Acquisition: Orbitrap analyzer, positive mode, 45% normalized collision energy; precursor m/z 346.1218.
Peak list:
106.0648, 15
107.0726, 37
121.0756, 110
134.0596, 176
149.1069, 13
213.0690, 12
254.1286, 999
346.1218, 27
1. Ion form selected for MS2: [M+H]+
2. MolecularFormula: C17H19N3O3S
3. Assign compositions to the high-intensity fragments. 254.1286 C15H16N3O+; 134.0596 C8H8NO+; 121.0756 C7H9N2+; 107.0726 C7H9N+
4. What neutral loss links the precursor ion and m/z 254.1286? C2H4O2S
5. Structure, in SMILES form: n1cc(CC(=O)Nc2cccc(N3CCCS3(=O)=O)c2)ccc1C
